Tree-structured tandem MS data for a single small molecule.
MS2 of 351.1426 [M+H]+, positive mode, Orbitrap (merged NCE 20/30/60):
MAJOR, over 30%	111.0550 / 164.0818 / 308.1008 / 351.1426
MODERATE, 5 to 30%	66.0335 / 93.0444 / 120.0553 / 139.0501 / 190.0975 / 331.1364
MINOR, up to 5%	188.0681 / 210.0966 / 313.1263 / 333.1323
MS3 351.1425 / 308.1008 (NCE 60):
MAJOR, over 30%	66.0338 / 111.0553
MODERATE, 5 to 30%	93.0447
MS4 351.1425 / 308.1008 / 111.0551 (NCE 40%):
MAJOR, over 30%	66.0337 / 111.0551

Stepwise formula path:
C17H18F3N4O+, minus C2H5N gives C15H13F3N3O+, minus C10H6F3N gives C5H7N2O+
FORMULA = C17H17F3N4O
SMILES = C(F)(F)(F)c1cccc(N2CCN(C(=O)c3cncc(C)n3)CC2)c1
